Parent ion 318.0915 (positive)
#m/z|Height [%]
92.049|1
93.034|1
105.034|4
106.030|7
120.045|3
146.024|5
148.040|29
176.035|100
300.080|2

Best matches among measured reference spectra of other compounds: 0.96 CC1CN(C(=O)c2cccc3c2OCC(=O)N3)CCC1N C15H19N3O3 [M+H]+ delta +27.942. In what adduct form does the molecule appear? [M+H]+. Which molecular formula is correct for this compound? C15H15N3O3S. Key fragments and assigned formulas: 176.035 C9H6NO3+, 148.040 C8H6NO2+, 146.024 C8H4NO2+, 106.030 C6H4NO+, 105.034 C7H5O+. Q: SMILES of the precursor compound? CCc1nc(NC(=O)c2cccc3c2OCC(=O)N3)sc1C. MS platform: Bruker timsTOF Pro 2. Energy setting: 40 eV. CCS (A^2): 173.2.
